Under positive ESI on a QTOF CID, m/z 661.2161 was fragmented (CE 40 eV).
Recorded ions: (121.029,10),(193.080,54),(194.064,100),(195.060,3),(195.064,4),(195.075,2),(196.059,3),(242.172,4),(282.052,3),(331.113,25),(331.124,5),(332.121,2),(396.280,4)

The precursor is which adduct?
[2M+H]+
Give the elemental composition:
C17H18N2O3S
Compound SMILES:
CN1C(=O)CCC(NC(=O)c2cccc(O)c2)C1c1cccs1
